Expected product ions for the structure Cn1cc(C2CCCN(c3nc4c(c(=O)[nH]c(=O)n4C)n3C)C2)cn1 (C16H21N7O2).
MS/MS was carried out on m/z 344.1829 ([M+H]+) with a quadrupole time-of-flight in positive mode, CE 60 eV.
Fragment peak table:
mz = [83.062, 94.065, 95.061, 97.065, 119.061, 121.077, 122.060, 125.082, 134.071, 149.110, 164.118, 165.079, 167.058, 176.119, 189.075, 191.092, 191.129, 194.066, 204.101]
intensity = [22, 19, 100, 19, 16, 41, 53, 19, 17, 17, 16, 29, 14, 15, 14, 17, 29, 18, 18]
